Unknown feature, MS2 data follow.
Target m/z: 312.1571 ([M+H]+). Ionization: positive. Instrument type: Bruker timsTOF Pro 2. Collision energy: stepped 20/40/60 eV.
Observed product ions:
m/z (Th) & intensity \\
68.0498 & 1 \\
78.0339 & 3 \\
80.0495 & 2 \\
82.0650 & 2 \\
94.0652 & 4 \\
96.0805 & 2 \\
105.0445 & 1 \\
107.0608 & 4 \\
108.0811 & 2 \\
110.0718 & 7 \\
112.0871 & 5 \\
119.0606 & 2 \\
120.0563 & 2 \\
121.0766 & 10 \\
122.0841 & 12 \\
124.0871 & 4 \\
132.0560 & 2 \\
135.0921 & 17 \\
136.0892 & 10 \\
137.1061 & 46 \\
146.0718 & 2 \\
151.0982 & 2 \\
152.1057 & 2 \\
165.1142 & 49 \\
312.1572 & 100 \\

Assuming [M+H]+, what neutral mass results? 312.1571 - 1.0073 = 311.1498 Da.
Candidates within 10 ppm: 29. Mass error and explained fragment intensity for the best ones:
C15H17N7O +1.2 ppm, 76%
C12H18FN7O2 -2.5 ppm, 76%
C13H22N5O2P -4.1 ppm, 76%
C14H22ClN5O -4.7 ppm, 76%
C12H21N7OS -9.7 ppm, 76%
Result: C15H17N7O (+1.2 ppm, RDBE 11). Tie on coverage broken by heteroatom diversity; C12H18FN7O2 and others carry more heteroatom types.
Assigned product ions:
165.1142 C8H13N4+, loss of C7H5N3O
136.0892 C7H10N3+, loss of C8H8N4O
124.0871 C6H10N3+, loss of C9H8N4O
122.0841 C7H10N2+, loss of C8H8N5O
121.0766 C7H9N2+, loss of C8H9N5O
112.0871 C5H10N3+, loss of C10H8N4O
110.0718 C5H8N3+, loss of C10H10N4O
107.0608 C6H7N2+, loss of C9H11N5O
Annotation: CCc1nnc2n1CCN(Cc1nc(-c3cccnc3)no1)C2, C15H17N7O
